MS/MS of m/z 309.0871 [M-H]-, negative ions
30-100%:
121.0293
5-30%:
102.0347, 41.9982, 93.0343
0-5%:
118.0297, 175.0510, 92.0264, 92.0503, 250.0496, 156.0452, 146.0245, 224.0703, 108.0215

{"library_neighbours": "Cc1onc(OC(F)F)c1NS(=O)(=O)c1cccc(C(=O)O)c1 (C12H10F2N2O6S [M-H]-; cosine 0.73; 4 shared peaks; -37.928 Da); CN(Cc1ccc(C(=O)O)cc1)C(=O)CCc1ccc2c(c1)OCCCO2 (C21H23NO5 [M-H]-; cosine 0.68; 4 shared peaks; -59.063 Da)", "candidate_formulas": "C14H18ClF3O2 (-1.2 ppm), C9H19Cl2F3N4 (+1.6 ppm), C10H16F6N2S (+1.7 ppm), C17H14N2O4 (-3.2 ppm), C15H13F3N2O2 (+4.7 ppm); 31 CHNOPSFCl formulas within 5 ppm", "formula": "C17H14N2O4", "precursor_ion": "C17H13N2O4-", "fragments": "121.0293 C7H5O2-; 102.0347 C7H4N-; 41.9982 CNO-", "diagnostic_ions": "41.9982 = cyanate", "class": "1,4-benzodiazepines", "np_class": "Alkaloids / Anthranilic acid alkaloids", "smiles": "CN1C(=O)c2ccccc2NC(=O)C12OC2c1cccc(O)c1", "name": "(-)-Cyclopenol", "main_family": "Trichocomaceae", "instrument": "Orbitrap ID-X", "collision_energy": "NCE 60%"}
